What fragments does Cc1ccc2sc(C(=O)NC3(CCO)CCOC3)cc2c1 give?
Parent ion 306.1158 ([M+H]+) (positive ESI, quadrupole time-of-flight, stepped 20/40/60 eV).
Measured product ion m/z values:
"77.0393","2" [C6H5+]
"97.0657","6" [C6H9O+]
"103.0548","14"
"105.0703","3"
"134.0195","6" [C8H6S+]
"147.0270","28" [C9H7S+]
"149.0429","12" [C9H9S+]
"175.0220","100" [C10H7OS+]
"192.0485","19" [C10H10NOS+]
"288.1056","3" [C16H18NO2S+]
"306.1163","54" [C16H20NO3S+]
